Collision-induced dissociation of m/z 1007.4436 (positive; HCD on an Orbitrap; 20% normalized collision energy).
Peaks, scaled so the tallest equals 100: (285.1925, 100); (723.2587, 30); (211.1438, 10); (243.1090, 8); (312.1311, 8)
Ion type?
[M+H]+
Which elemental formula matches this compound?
C43H66N12O12S2
Proposed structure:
CCC(C)C1NC(=O)C(Cc2ccc(O)cc2)NC(=O)C(N)CSSCC(C(=O)N2CCCC2C(=O)NC(CC(C)C)C(=O)NCC(N)=O)NC(=O)C(CC(N)=O)NC(=O)C(CCC(N)=O)NC1=O
Name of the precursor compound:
oxystin
Which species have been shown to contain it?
Oxystelma esculentum
